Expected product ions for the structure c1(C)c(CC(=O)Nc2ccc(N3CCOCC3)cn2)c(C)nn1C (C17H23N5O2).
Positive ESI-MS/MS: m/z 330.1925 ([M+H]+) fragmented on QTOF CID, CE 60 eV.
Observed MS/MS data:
82.066|0.04
95.061|0.12 = C5H7N2+
96.069|0.11 = C5H8N2+
123.092|1.00 = C7H11N2+
151.087|0.08 = C8H11N2O+
180.114|0.04 = C9H14N3O+
CCS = 187.3
